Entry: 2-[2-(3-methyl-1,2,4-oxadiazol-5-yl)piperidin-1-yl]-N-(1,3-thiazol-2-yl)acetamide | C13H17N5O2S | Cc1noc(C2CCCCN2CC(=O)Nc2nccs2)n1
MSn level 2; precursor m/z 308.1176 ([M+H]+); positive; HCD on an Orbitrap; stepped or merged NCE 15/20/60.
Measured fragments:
strong (>30%): 96.0804 124.0753 224.0852
medium (5-30%): 69.0695 308.1179
